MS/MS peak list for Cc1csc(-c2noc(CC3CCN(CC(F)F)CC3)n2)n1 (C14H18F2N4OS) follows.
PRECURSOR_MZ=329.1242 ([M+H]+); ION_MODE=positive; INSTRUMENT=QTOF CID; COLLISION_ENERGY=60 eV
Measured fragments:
65.021 | 5.1
79.055 | 7.3
80.050 | 20.1
92.031 | 26.4
93.058 | 5.0
94.066 | 13.9
95.073 | 14.2
98.040 | 7.3
106.066 | 10.5
111.048 | 6.2
113.017 | 8.8
125.017 | 8.1
126.072 | 18.5
140.028 | 12.2
144.062 | 23.2
146.078 | 100.0
